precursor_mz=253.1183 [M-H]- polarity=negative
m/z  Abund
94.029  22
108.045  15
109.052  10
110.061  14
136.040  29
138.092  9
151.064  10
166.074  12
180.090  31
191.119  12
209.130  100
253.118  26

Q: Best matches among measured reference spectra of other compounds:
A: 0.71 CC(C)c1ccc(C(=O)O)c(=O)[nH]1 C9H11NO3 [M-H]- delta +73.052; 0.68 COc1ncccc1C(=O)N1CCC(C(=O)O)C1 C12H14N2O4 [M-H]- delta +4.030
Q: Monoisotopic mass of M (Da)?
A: 254.1267
Q: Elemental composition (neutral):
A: C12H18N2O4
Q: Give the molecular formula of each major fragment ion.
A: 209.130 C11H17N2O2-; 180.090 C9H12N2O2-; 136.040 C7H6NO2-; 108.045 C6H6NO-; 94.029 C5H4NO-
Q: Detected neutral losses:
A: CO2 (carbon dioxide) to 209.130
Q: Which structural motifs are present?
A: carboxylic acid; amide
Q: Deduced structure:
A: CCCN(CC(=O)O)C(=O)c1c(CC)noc1C
Q: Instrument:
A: Bruker timsTOF Pro 2
Q: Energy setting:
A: stepped 20/40/60 eV
Q: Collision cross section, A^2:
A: 171.0
